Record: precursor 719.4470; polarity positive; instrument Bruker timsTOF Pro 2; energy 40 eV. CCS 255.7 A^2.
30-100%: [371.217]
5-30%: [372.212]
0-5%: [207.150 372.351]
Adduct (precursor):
[2M+Na]+
Assigned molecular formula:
C17H28N6O2
Annotation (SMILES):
CC(C)C(=O)NCC1CCCN(C(=O)NCCNc2ncccn2)C1
So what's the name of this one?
3-[(2-methylpropanamido)methyl]-N-{2-[(pyrimidin-2-yl)amino]ethyl}piperidine-1-carboxamide
